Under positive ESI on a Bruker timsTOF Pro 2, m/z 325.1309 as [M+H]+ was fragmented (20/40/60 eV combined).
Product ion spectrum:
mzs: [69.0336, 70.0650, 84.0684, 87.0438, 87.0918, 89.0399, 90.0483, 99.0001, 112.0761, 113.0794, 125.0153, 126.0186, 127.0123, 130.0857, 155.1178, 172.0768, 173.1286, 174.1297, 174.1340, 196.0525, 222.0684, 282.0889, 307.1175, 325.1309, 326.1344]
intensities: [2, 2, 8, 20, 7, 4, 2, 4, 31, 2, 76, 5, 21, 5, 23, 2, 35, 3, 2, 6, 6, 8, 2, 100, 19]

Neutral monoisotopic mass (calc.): 324.1241
Determine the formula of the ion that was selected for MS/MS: C16H22ClN2O3+
Q: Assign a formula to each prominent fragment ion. 282.0889 C14H17ClNO3+, 173.1286 C8H17N2O2+, 155.1178 C8H15N2O+, 125.0153 C7H6Cl+, 112.0761 C6H10NO+, 87.0918 C4H11N2+, 87.0438 C4H7O2+, 84.0684 C4H8N2+
m/z 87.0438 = C4H7O2+
Precursor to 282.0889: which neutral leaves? C2H5N
Do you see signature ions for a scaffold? 125.0153 = chlorobenzyl
Proposed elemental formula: C16H21ClN2O3
How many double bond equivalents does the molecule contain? 7
Which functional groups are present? carboxylic acid, amide, tertiary amine, benzene ring, piperazine, aryl chloride
Best-matching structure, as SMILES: O=C(O)CCCN1CCN(C(=O)Cc2ccc(Cl)cc2)CC1
